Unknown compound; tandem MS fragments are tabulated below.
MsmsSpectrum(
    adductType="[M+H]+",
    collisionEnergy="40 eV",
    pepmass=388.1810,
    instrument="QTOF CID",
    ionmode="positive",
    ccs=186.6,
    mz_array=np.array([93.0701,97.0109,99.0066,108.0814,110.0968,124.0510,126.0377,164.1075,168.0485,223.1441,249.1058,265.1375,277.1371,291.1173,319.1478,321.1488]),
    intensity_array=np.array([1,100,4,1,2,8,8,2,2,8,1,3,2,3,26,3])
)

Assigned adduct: [M+H]+. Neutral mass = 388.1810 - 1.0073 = 387.1737 Da.
Of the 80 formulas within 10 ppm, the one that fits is C19H25N5O2S (+2.1 ppm, RDBE 10).
Assigned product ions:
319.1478 C17H23N2O2S+, loss of C2H3N3
223.1441 C12H19N2O2+, loss of C7H7N3S
126.0377 C6H8NS+, loss of C13H18N4O2
124.0510 C5H6N3O+, loss of C14H20N2OS
97.0109 C5H5S+, loss of C14H21N5O2
It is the C19H25N5O2S compound drawn as CC(=O)N(Cc1ccsc1)C1CC12CCN(C(=O)CCn1cncn1)CC2.
